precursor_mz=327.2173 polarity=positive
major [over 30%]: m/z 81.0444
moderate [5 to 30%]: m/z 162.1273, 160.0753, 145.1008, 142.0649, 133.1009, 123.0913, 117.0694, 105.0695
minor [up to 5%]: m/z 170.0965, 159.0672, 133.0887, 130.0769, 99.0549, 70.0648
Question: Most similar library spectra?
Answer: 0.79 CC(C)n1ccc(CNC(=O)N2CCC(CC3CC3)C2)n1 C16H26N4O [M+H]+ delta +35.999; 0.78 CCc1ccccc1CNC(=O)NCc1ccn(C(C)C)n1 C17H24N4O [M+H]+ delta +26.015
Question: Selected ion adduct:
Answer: [M+H]+
Question: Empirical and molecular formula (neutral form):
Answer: C19H26N4O
Question: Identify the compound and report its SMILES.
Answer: CCc1ccc2c(c1)CCN(C(=O)NCc1ccn(C(C)C)n1)C2
Question: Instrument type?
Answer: Orbitrap ID-X
Question: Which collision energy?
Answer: NCE 60
